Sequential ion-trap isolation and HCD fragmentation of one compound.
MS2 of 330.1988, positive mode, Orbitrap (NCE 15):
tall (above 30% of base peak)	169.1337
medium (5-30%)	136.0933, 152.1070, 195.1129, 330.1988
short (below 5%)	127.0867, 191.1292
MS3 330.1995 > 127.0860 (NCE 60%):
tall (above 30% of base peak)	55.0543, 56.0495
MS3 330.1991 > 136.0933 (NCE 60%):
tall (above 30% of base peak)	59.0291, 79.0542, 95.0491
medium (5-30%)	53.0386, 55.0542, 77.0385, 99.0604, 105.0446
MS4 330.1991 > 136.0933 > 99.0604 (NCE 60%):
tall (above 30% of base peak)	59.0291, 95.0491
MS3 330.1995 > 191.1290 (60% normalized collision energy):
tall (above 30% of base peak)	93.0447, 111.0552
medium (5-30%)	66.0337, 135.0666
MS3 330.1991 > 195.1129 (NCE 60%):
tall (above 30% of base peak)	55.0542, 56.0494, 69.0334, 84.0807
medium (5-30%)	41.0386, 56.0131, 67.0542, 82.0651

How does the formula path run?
C16H26F2N3O2+ -(C10H15F2NO)-> C6H11N2O+
C16H26F2N3O2+ -(C10H14N2O2)-> C6H12F2N+ -(FH4N)-> C6H8F+
C16H26F2N3O2+ -(C6H11F2N)-> C10H15N2O2+
1. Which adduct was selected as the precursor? [M+H]+
2. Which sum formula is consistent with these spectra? C16H25F2N3O2
3. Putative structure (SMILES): O=C(NC1CCN(C(=O)C2CC2)CC1)NC1CCC(F)(F)CC1
